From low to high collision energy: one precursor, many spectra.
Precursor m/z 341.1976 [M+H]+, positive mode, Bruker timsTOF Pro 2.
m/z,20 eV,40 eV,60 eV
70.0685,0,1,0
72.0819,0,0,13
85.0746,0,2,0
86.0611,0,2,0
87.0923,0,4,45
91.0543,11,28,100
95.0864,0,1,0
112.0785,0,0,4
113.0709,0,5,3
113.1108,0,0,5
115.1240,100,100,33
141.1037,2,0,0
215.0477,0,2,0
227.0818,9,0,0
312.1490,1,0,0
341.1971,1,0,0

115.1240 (C6H15N2+) is most intense at low collision energy but is overtaken by 91.0543 (C7H7+) at high collision energy.
FORMULA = C19H24N4O2
SMILES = CN1CCCN(C(=O)Nc2ccnc(OCc3ccccc3)c2)CC1
NAME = N-[2-(benzyloxy)pyridin-4-yl]-4-methyl-1,4-diazepane-1-carboxamide
